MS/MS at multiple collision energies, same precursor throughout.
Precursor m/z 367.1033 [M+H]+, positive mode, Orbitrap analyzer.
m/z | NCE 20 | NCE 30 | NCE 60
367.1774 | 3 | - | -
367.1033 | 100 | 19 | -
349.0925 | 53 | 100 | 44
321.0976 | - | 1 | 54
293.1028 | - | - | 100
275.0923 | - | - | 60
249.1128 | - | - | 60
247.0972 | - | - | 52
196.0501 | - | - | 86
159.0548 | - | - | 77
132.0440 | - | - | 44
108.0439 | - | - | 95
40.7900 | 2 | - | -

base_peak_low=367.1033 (C18H15N4O5+); base_peak_high=293.1028 (C16H13N4O2+)
FRAGMENTS	349.0925 C18H13N4O4+, 321.0976 C17H13N4O3+, 293.1028 C16H13N4O2+, 275.0923 C16H11N4O+, 249.1128 C15H13N4+, 247.0972 C15H11N4+, 196.0501 C11H6N3O+, 108.0439 C6H6NO+
FORMULA	C18H14N4O5
SMILES	O=C(O)c1ccc(Nc2nccc(Nc3ccc(O)c(C(=O)O)c3)n2)cc1
